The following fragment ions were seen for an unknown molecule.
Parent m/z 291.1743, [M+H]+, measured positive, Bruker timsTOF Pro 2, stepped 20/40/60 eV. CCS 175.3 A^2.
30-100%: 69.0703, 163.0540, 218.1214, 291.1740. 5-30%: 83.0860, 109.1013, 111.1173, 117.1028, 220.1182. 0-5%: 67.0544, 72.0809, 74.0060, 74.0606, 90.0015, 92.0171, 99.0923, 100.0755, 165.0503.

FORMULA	C13H26N2O3S
SMILES	CCNC(=O)C(C)NS(=O)(=O)CCC1CCCCC1
NAME	2-(2-cyclohexylethanesulfonamido)-N-ethylpropanamide
